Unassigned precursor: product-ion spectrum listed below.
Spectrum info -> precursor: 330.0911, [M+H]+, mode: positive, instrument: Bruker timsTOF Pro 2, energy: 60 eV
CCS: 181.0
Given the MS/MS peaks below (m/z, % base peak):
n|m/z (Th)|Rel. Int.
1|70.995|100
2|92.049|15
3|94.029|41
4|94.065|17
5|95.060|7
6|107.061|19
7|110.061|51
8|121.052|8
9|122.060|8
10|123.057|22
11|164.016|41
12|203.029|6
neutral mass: 329.0834
formula: C16H15N3O3S
rdbe: 11
smiles: COc1cc(CNC(=O)Cc2csc(-c3ccoc3)n2)ccn1
